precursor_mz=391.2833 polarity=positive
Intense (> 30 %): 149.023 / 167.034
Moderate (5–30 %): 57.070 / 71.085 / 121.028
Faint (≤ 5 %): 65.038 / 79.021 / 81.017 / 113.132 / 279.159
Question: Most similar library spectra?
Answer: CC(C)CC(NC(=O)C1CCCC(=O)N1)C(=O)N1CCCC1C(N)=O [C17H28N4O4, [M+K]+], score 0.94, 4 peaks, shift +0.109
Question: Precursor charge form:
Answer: [M+H]+
Question: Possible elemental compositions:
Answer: C18H39N4O3P (+0.1 ppm), C19H39ClN4O2 (-0.3 ppm), C24H38O4 (-2.5 ppm), C22H37F3O2 (+3.7 ppm); 10 CHNOPSFCl formulas within 5 ppm
Question: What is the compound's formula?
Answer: C24H38O4
Question: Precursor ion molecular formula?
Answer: C24H39O4+
Question: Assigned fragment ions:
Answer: 167.034 C8H7O4+; 149.023 C8H5O3+; 121.028 C7H5O2+; 71.085 C5H11+; 57.070 C4H9+
Question: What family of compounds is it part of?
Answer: Benzenoids > Benzene and substituted derivatives
Question: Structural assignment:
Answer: CCCCCCCCOC(=O)c1ccccc1C(=O)OCCCCCCCC
Question: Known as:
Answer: Dioctyl phthalate
Question: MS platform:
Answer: Orbitrap ID-X
Question: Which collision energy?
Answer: NCE 15/20/60 merged
